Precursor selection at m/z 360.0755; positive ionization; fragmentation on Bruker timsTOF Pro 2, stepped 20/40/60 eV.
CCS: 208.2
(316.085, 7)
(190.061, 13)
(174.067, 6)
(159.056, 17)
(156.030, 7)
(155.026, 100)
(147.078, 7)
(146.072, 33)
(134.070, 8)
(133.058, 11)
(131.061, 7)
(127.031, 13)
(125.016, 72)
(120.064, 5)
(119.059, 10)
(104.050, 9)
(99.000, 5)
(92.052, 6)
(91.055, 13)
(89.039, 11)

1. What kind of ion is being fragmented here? [M+H]+
2. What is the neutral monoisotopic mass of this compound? 359.0673
3. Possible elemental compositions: C17H14ClN3O4 (+2.6 ppm), C15H10F5N3O2 (-3.0 ppm), C21H8F3N3 (+3.3 ppm), C14H18Cl2F3NO2 (+4.3 ppm), C13H15F5NO3P (-7.7 ppm); 120 CHNOPSFCl formulas within 10 ppm
4. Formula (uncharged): C17H14ClN3O4
5. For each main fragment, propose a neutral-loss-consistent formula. 190.061 C9H8N3O2+, 155.026 C8H8ClO+, 127.031 C7H8Cl+, 125.016 C7H6Cl+, 91.055 C7H7+
6. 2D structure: Cc1c(Cl)cccc1OCC(=O)Nc1cccc(-c2noc(=O)[nH]2)c1
